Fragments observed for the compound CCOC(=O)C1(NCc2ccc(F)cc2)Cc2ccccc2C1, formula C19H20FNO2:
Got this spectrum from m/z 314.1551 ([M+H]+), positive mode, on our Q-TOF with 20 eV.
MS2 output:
  109.045 999 C7H6F+
  240.119 518 C16H15FN+
  314.156 395 C19H21FNO2+
  223.093 58 C16H12F+
  130.066 20
CCS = 174.0
